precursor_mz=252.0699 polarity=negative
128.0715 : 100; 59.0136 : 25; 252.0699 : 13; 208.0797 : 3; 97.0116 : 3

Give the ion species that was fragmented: [M-H]-
Assigned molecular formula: C12H15NO3S
What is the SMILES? O=C(O)CC1CCCN1C(=O)Cc1ccsc1
MS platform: Orbitrap ID-X, MSn scans merged into one pseudo-MS2
Collision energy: stepped or merged NCE 15/20/40/60
